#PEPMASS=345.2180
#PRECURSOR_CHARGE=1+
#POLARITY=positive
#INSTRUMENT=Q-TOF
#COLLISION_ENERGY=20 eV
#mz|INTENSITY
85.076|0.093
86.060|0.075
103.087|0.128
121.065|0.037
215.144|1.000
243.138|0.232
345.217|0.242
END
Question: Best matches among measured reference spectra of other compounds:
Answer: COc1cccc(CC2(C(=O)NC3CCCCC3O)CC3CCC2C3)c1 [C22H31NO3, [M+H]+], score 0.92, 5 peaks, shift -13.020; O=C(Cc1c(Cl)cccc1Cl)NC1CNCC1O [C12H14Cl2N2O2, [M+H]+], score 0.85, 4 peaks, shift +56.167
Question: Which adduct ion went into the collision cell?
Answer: [M+H]+
Question: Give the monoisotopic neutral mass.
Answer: 344.2100
Question: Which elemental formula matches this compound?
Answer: C20H28N2O3
Question: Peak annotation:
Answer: 243.138 C16H19O2+, 215.144 C15H19O+, 121.065 C8H9O+, 103.087 C4H11N2O+, 86.060 C4H8NO+, 85.076 C4H9N2+
Question: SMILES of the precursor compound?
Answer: COc1cccc(CC2(C(=O)NCCCC(N)=O)CC3CCC2C3)c1
